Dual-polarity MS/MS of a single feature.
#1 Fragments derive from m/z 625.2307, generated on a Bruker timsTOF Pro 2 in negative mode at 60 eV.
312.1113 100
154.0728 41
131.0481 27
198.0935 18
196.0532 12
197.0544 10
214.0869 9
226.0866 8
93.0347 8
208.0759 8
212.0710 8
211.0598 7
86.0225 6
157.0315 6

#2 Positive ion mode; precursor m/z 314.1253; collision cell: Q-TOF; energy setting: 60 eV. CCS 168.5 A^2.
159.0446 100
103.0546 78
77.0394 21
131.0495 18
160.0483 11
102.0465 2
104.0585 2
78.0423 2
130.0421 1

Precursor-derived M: 313.1190 from 625.2307 as [2M-H]-, 313.1180 from 314.1253 as [M+H]+.
Question: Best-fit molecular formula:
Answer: C15H15N5O3
Question: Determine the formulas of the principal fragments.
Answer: from the [2M-H]- precursor, 312.1113 C15H14N5O3-, 226.0866 C14H12NO2-, 214.0869 C13H12NO2-, 198.0935 C13H12NO-, 154.0728 C5H8N5O-
Question: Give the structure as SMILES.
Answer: Cc1oc2ccccc2c1C(=O)N1CCOC(c2nnn[nH]2)C1
